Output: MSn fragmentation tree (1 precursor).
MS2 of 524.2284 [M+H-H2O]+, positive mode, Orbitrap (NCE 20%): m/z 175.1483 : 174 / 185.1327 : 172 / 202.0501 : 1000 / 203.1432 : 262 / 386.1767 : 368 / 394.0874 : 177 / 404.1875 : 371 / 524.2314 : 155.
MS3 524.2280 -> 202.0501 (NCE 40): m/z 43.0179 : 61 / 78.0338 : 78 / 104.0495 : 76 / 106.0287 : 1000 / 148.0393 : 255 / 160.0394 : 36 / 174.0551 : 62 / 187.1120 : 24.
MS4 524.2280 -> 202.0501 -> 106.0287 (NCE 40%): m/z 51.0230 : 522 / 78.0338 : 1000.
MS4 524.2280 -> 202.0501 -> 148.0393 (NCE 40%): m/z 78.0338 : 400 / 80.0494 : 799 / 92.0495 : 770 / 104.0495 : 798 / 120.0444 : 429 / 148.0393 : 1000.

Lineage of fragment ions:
C29H34NO8+ -(C18H26O5)-> C11H8NO3+ -(C3H2O)-> C8H6NO2+
1. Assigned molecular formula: C29H35NO9
2. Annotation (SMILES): OC1CC2C(C)(COC(C)=O)C(OC(C)=O)CCC2(C)C2C(O)c3c(cc(-c4cccnc4)oc3=O)OC12C
3. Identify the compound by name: 7-deacetylpyripyropene A
